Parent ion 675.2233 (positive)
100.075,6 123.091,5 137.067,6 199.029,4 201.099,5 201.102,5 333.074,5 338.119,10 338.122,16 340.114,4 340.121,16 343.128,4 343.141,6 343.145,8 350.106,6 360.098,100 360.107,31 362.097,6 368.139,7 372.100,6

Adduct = [2M+H]+
Formula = C15H19N3O4S
Fragments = 100.075 C5H10NO+
Smiles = CC(NS(=O)(=O)Cc1cc(-c2ccccc2)no1)C(=O)N(C)C
Instrument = Bruker timsTOF Pro 2
Collision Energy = stepped 20/40/60 eV
